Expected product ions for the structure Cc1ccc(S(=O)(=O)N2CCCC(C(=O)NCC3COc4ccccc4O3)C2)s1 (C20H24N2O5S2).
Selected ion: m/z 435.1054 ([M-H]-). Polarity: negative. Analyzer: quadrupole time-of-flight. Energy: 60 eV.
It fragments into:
# mass | Relative intensity | Ion
97.013 | 75 | C5H5S-
108.022 | 17 | C6H4O2-
109.028 | 100 | C6H5O2-
109.034 | 18 | 
127.088 | 98 | C6H11N2O-
160.969 | 9 | 
160.973 | 40 | C5H5O2S2-
244.049 | 16 | C10H14NO2S2-
